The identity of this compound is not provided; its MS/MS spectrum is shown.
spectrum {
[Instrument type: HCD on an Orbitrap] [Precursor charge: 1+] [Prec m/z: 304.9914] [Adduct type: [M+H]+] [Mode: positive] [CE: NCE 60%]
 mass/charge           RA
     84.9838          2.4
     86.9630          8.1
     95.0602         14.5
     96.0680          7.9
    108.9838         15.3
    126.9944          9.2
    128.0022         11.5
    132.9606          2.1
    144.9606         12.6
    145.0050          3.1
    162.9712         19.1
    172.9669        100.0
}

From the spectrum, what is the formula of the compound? C11H10Cl2N2O2S. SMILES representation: n1c(C)cc(C)n1S(=O)(=O)c1cc(Cl)ccc1Cl.
